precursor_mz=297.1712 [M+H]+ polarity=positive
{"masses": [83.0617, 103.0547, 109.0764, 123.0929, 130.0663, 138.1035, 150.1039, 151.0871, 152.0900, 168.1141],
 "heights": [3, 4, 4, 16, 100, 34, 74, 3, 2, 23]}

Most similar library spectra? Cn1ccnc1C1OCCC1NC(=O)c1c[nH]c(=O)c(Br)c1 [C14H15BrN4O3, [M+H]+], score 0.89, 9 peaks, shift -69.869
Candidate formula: C17H20N4O
Note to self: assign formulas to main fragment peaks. 168.1141 C8H14N3O+, 151.0871 C8H11N2O+, 150.1039 C8H12N3+, 138.1035 C7H12N3+, 130.0663 C9H8N+, 123.0929 C7H11N2+, 109.0764 C6H9N2+, 83.0617 C4H7N2+
SMILES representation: Cn1ccnc1C1OCCC1NCc1cccc2cc[nH]c12
Instrument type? Bruker timsTOF Pro 2
Which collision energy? 40 eV
CCS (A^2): 162.9
